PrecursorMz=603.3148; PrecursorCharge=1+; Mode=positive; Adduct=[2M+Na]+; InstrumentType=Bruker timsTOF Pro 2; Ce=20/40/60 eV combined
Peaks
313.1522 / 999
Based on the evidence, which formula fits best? C16H22N2O3
Interpreted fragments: 313.1522 C16H22N2NaO3+
